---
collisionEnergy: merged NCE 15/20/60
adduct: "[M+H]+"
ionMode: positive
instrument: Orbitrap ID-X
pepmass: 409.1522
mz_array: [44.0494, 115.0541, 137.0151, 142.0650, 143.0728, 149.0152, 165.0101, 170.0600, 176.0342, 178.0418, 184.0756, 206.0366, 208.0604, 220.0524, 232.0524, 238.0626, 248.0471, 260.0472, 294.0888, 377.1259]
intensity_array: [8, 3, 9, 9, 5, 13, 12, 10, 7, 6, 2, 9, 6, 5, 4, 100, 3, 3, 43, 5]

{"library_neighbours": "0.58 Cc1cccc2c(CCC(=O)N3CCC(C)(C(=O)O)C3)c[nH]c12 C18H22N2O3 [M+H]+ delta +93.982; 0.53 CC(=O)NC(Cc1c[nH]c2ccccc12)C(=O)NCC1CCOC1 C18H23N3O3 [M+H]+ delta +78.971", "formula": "C20H25ClN2O5", "fragments": "294.0888 C15H17ClNO3+, 238.0626 C12H13ClNO2+, 206.0366 C11H9ClNO+, 170.0600 C11H8NO+, 142.0650 C10H8N+", "class": "Hydropyridines", "groups": "ester; methoxy; primary amine; benzene ring; aryl chloride", "name": "Levamlodipine", "smiles": "CCOC(=O)C1=C(COCCN)NC(C)=C(C(=O)OC)C1c1ccccc1Cl"}
